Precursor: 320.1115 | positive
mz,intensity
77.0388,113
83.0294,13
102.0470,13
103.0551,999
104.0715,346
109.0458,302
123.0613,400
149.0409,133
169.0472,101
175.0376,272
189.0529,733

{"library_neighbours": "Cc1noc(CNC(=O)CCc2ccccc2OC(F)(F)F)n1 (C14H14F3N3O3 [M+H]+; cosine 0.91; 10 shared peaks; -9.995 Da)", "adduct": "[M+H]+", "formula": "C14H16F3NO4", "fragments": "189.0529 C9H8F3O+; 175.0376 C8H6F3O+; 104.0715 C4H10NO2+", "diagnostic_ions": "77.0388 = phenyl", "smiles": "O(c1ccccc1CCC(=O)NC(C)(C)C(=O)O)C(F)(F)F", "instrument": "Bruker timsTOF Pro 2", "collision_energy": "40 eV", "ccs": "161.8"}
